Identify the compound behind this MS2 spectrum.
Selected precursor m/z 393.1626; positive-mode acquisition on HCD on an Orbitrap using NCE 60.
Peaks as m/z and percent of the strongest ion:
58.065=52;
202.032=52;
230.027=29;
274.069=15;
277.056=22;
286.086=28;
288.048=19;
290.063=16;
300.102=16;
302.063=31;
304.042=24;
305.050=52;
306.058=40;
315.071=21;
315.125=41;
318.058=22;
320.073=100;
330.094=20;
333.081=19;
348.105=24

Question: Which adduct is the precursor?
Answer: [M+H]+
Question: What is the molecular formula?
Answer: C23H24N2O2S
Question: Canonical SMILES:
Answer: Cc1cc(O)c(-c2ccc(C(C)CN(C)C)cc2)c2c1[nH]c(=O)c1sccc12
